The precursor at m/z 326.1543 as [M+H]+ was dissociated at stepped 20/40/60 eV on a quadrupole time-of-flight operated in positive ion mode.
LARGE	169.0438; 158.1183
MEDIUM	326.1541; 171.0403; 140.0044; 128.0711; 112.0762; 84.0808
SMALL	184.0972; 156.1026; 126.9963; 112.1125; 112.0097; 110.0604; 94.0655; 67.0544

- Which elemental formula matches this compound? C15H23N3O3S
- Functional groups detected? ester; urea; piperidine; thiazole
- Structural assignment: O=C(OCC)C1CCN(C(=O)Nc2nc(CCC)cs2)CC1
